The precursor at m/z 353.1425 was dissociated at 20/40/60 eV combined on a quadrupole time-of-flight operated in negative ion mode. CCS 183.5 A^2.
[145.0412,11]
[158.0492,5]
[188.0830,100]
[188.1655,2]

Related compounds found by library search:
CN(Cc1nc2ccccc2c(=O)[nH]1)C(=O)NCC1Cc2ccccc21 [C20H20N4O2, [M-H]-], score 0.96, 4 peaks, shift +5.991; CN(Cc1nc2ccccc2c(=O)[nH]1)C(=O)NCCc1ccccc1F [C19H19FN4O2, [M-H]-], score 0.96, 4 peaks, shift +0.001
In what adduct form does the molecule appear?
[M-H]-
Identify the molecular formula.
C19H19FN4O2
Elemental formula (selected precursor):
C19H18FN4O2-
Fragment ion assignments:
188.0830 C10H10N3O-; 145.0412 C8H5N2O-
What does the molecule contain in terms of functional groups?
urea; benzene ring; pyrimidine; aryl fluoride
Proposed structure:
CN(Cc1nc2ccccc2c(=O)[nH]1)C(=O)NCCc1ccc(F)cc1
Putative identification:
1-[2-(4-fluorophenyl)ethyl]-3-methyl-3-[(4-oxo-3,4-dihydroquinazolin-2-yl)methyl]urea
